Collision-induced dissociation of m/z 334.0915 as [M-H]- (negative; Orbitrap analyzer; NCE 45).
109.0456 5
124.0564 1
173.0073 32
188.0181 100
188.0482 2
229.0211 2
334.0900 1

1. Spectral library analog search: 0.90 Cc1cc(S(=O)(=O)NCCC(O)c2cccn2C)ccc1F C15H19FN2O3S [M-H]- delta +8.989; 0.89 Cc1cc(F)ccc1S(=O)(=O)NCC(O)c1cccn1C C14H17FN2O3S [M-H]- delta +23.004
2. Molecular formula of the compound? C17H18FNO3S
3. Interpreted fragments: 188.0181 C7H7FNO2S-; 173.0073 C7H6FO2S-; 109.0456 C7H6F-
4. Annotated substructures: alcohol; sulfonamide; benzene ring; aryl fluoride
5. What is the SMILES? Cc1cc(F)ccc1S(=O)(=O)NCC1(O)Cc2ccccc2C1
